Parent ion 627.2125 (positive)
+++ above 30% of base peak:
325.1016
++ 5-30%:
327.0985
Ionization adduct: [2M+Na]+
Anyone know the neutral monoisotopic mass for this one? 302.1123
Which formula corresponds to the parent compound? C13H22N2O2S2
Which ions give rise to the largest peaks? 325.1016 C13H22N2NaO2S2+
Which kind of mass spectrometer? Bruker timsTOF Pro 2
CE: 20 eV
CCS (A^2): 257.2
